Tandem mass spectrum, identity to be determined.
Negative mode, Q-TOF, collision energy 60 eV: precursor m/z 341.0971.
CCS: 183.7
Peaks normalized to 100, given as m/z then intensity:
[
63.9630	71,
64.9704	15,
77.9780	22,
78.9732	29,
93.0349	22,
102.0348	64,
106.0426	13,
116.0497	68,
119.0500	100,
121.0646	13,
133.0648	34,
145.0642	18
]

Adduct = [M-H]-
Neutral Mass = 342.1038
Precursor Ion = C18H17N2O3S-
Formula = C18H18N2O3S
Smiles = CC1c2ccccc2OC1CNS(=O)(=O)Cc1cccc(C#N)c1
Name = 1-(3-cyanophenyl)-N-{[(2S,3R)-3-methyl-2,3-dihydro-1-benzofuran-2-yl]methyl}methanesulfonamide
